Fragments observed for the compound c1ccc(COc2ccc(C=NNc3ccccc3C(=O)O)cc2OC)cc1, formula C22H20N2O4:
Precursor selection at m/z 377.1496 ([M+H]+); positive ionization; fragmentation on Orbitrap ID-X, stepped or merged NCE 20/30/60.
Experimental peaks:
91.0538 = 100 <C7H7+>
94.0647 = 19 <C6H8N+>
119.0362 = 20 <C7H5NO+>
120.0439 = 22 <C7H6NO+>
137.0468 = 47 <C7H7NO2+>
138.0545 = 26 <C7H8NO2+>
240.1015 = 58 <C15H14NO2+>
359.1387 = 11 <C22H19N2O3+>
